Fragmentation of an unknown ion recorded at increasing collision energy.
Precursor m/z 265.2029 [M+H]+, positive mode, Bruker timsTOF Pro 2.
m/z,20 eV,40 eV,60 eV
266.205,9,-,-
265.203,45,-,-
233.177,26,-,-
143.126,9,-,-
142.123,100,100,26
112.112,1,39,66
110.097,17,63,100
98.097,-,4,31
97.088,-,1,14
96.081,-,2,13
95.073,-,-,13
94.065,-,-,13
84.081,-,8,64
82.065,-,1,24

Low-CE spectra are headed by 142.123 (C8H16NO+); high-CE spectra are headed by 110.097 (C7H12N+).
Annotate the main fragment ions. 233.177 C13H21N4+, 142.123 C8H16NO+, 112.112 C7H14N+, 110.097 C7H12N+, 98.097 C6H12N+, 97.088 C6H11N+, 96.081 C6H10N+, 95.073 C6H9N+
From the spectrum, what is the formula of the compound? C14H24N4O
Please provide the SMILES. COC1(C)CCCN(Cc2nnc3n2CCCC3)C1
Library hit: 3-methoxy-3-methyl-1-({5H,6H,7H,8H-[1,2,4]triazolo[4,3-a]pyridin-3-yl}methyl)piperidine
